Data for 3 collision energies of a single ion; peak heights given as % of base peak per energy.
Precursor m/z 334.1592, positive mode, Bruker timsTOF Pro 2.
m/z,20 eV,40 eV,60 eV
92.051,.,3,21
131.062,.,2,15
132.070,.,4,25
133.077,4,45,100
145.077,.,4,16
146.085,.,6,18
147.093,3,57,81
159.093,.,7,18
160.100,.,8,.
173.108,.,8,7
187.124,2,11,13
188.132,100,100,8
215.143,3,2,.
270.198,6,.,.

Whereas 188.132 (C12H16N2+) is the most intense fragment under gentle conditions, 133.077 (C8H9N2+) prevails under harsh ones.
adduct: [M+H]+
fragments: 188.132 C12H16N2+; 187.124 C12H15N2+; 159.093 C10H11N2+; 147.093 C9H11N2+; 146.085 C9H10N2+; 145.077 C9H9N2+; 133.077 C8H9N2+; 132.070 C8H8N2+
formula: C17H23N3O2S
name: 5-{[4-(cyclopropylmethyl)-1,2,3,4-tetrahydroquinoxalin-1-yl]sulfonyl}pentanenitrile
smiles: N#CCCCCS(=O)(=O)N1CCN(CC2CC2)c2ccccc21
